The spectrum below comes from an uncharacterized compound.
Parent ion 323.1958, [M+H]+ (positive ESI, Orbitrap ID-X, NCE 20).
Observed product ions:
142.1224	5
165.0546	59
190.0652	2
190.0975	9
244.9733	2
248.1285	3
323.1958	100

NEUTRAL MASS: 322.1893
PRECURSOR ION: C17H27N2O4+
FRAGMENTS: 248.1285 C14H18NO3+, 165.0546 C9H9O3+, 142.1224 C8H16NO+
FORMULA: C17H26N2O4
RDBE: 6
GROUPS: amide, methoxy, tertiary amine, benzene ring, piperidine
SMILES: COCCN1CCC(NC(=O)c2ccc(OC)cc2OC)CC1
